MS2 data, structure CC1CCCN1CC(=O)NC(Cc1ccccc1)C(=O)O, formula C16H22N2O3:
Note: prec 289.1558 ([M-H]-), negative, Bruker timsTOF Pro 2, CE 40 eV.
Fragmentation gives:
strong (>30%): 103.055 [C8H7-] 147.045 [C9H7O2-] 164.072 [C9H10NO2-]
medium (5-30%): 72.010 [C2H2NO2-] 91.055 [C7H7-] 141.104 [C7H13N2O-]
weak (<5%): 118.066 [C8H8N-]
CCS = 182.1
